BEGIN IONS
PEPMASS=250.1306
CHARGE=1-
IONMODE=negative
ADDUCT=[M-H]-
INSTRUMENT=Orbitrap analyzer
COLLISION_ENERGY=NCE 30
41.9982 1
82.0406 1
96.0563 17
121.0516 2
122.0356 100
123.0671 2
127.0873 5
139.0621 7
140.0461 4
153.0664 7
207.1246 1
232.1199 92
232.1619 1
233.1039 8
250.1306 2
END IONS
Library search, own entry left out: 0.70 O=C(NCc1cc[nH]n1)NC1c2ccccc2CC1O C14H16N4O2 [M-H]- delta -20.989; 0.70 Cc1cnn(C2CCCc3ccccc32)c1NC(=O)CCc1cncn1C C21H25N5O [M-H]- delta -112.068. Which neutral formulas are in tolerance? C11H25NOS2 (+0.5 ppm), C11H17N5O2 (-1.4 ppm), C10H21NO6 (+3.9 ppm); 4 CHNOPSFCl formulas within 5 ppm. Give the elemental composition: C11H17N5O2. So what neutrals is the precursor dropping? H3N (ammonia) to 233.1039; H2O (water) to 232.1199. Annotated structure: Cc1nc(CC(=O)N2CCCCC2C(N)=O)n[nH]1.
